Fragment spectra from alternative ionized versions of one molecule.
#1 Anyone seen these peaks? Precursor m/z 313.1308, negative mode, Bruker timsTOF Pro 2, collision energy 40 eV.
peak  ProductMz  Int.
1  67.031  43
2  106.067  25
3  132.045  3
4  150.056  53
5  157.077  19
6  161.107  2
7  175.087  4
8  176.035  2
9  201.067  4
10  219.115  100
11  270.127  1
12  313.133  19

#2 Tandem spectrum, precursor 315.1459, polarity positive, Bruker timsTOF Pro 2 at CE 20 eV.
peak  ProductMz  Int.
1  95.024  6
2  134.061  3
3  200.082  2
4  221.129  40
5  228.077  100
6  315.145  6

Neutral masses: 314.1381 from 313.1308 as [M-H]-; 314.1386 from 315.1459 as [M+H]+.
FORMULA	C16H18N4O3
FRAGMENTS	from the [M+H]+ precursor, 228.077 C12H10N3O2+; 221.129 C12H17N2O2+; 134.061 C8H8NO+; 95.024 C4H3N2O+
SMILES	Cc1ccc(NC(=O)c2cnc[nH]2)cc1C(=O)N1CCOCC1
